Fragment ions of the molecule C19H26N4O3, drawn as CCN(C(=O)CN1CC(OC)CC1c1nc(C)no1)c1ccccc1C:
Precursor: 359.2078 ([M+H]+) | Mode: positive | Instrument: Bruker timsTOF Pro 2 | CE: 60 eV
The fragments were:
78.0344 | 5 [C5H4N+]; 80.0501 | 100 [C5H6N+]; 105.0705 | 5 [C8H9+]; 118.0656 | 10 [C8H8N+]; 120.0813 | 10 [C8H10N+]; 134.0972 | 7 [C9H12N+]; 146.0605 | 4 [C9H8NO+]; 148.1125 | 16 [C10H14N+]
